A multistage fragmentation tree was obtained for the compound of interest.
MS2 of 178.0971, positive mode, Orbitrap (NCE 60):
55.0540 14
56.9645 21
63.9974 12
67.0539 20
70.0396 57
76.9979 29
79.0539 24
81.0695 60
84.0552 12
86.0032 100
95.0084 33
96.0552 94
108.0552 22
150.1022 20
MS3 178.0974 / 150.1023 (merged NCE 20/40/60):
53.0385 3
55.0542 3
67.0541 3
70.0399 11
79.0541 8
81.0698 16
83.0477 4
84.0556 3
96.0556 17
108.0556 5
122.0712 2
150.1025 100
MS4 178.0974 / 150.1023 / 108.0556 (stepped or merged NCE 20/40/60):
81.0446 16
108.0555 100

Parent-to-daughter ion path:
C9H12N3O+, minus CO gives C8H12N3+, minus C3H6 gives C5H6N3+
1. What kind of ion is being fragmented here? [M+H-H2O]+
2. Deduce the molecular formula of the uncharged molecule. C9H13N3O2
3. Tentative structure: O=C(O)C1CCC(c2ncn[nH]2)CC1
